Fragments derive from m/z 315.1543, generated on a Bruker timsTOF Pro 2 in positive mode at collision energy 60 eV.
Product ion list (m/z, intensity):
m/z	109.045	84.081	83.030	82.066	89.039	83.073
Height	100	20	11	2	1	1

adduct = [M+H]+
formula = C15H23FN2O2S
smiles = S(C)(=O)(=O)N1CCCC1CNC(C)Cc1ccccc1F
name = [1-(2-fluorophenyl)propan-2-yl]({[(2R)-1-methanesulfonylpyrrolidin-2-yl]methyl})amine
